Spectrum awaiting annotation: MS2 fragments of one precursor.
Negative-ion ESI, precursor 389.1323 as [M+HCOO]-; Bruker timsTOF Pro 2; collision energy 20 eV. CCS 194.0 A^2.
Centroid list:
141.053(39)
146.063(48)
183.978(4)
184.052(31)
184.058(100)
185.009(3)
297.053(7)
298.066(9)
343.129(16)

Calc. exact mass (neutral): 344.1336
Parent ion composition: C20H19F2N2O4-
Peak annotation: 343.129 C19H17F2N2O2-, 184.058 C9H8F2NO-, 141.053 C8H7F2-
Suggest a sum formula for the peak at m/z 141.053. C8H7F2-
Which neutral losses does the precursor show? CH2O2 (formic acid from the adduct) to 343.129
Formula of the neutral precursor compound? C19H18F2N2O2
Q: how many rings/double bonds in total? 11
Substructures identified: amide; benzene ring
Top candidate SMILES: Cc1cccc2oc(CCNC(=O)Cc3cccc(C(F)F)c3)nc12
Identified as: 2-[3-(difluoromethyl)phenyl]-N-[2-(4-methyl-1,3-benzoxazol-2-yl)ethyl]acetamide
